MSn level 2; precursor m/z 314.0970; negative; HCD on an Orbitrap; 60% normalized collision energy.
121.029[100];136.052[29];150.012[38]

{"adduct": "[M-H]-", "formula": "C16H17N3O2S", "groups": "methoxy; benzene ring; thiophene; pyrimidine", "smiles": "c12ncnc(NCCc3ccc(OC)c(OC)c3)c1ccs2", "name": "N-[2-(3,4-dimethoxyphenyl)ethyl]thieno[2,3-d]pyrimidin-4-amine"}
